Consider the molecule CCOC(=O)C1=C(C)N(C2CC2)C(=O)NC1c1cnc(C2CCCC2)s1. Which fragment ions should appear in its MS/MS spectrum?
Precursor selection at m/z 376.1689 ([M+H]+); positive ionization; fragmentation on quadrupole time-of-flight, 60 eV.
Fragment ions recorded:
strong (>30%): 154.0689 [C8H12NS+]
medium (5-30%): 155.0456 125.0305 [C6H7NS+] 86.0061 [C3H4NS+] 137.0353 112.0219 [C5H6NS+] 99.0138 [C4H5NS+]
